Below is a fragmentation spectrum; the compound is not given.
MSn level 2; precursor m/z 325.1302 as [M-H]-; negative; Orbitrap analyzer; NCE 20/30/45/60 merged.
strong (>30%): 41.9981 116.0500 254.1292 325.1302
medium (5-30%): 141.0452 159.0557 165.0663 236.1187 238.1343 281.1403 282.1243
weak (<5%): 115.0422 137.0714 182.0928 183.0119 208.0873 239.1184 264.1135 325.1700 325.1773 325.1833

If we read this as [M-H]-, the neutral should be 325.1302 + 1.0073 = 326.1375 Da.
Within 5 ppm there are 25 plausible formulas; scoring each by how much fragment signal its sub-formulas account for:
C9H22N6O5S +0.7 ppm, 64%
C17H18N4O3 -1.3 ppm, 98%
C12H19ClN8O +1.4 ppm, 67%
C11H19N8O2P +1.9 ppm, 95%
C14H19FN4O4 -4.8 ppm, 92%
Checked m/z 238.1343 again - fits C15H16N3- under C17H18N4O3, nothing fits under C11H19N8O2P.
Highest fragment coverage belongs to C17H18N4O3, which deviates by -1.3 ppm and has RDBE 11.
Taking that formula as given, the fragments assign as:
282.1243 C16H16N3O2-, loss of isocyanic acid (CHNO)
281.1403 C16H17N4O-, loss of CO2
254.1292 C15H16N3O-, loss of C2HNO2
238.1343 C15H16N3-, loss of C2HNO3
165.0663 C8H9N2O2-, loss of C9H8N2O
159.0557 C9H7N2O-, loss of C8H10N2O2
141.0452 C9H5N2-, loss of C8H12N2O3
116.0500 C8H6N-, loss of C9H11N3O3
41.9981 CNO-, loss of C16H17N3O2; cyanate
Spectrum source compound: O=C1NC(=O)C2(CCCCC2NC(=O)c2cc3ccccc3[nH]2)N1, C17H18N4O3.
